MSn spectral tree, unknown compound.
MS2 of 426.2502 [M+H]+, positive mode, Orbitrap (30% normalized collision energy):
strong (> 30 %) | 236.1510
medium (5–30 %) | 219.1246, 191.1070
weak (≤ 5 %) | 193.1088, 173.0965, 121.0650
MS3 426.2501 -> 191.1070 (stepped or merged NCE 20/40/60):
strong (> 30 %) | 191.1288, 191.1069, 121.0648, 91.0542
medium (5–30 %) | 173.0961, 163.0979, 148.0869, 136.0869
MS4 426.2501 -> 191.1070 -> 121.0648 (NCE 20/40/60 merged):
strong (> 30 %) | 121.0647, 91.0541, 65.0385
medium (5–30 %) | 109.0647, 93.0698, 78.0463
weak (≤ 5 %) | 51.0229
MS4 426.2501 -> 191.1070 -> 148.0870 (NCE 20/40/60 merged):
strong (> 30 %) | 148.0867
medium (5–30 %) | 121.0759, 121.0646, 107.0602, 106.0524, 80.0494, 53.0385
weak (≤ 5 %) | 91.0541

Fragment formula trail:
C23H32N5O3+ -(C11H17N5O)-> C12H15O2+ -(C4H6O)-> C8H9O+
1. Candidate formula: C23H31N5O3
2. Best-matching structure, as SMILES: COc1ccccc1CC(C)CC(=O)N1CCN(c2nnc(C)c(C)c2C(N)=O)CC1
